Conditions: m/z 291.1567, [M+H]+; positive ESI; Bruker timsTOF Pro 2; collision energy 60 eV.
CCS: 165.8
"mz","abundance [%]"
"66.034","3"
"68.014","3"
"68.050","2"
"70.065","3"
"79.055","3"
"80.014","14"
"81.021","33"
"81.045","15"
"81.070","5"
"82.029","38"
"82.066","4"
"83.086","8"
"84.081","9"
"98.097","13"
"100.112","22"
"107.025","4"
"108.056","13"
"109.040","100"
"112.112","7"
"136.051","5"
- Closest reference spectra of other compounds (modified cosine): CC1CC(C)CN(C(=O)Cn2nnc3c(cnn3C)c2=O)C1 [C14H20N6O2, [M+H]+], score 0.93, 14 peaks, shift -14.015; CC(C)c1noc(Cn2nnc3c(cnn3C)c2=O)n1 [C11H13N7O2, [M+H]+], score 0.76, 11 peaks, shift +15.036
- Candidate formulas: C13H18N6O2 (+1.0 ppm), C13H26N2OS2 (+2.6 ppm), C15H27ClOS (+8.0 ppm), C17H22O4 (-8.2 ppm); 22 CHNOPSFCl formulas within 10 ppm
- Which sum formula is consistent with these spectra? C13H18N6O2
- Annotate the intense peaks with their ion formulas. 100.112 C6H14N+; 98.097 C6H12N+; 82.029 C4H4NO+
- Annotated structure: CC1CCCN(C(=O)Cn2nnc3c(cnn3C)c2=O)C1
- So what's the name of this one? 7-methyl-3-[2-(3-methylpiperidin-1-yl)-2-oxoethyl]-3H,4H,7H-pyrazolo[3,4-d][1,2,3]triazin-4-one
